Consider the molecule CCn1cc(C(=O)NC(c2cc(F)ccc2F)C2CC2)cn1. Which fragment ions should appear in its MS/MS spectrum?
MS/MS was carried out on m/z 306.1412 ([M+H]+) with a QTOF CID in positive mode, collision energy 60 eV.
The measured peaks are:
95.0247 355 C4H3N2O+
101.0205 56
107.0300 45
119.0301 27
123.0562 51 C6H7N2O+
127.0362 999 C7H5F2+
146.0534 57
151.0365 49 C9H5F2+
152.0440 50 C9H6F2+
Ion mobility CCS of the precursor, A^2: 171.1
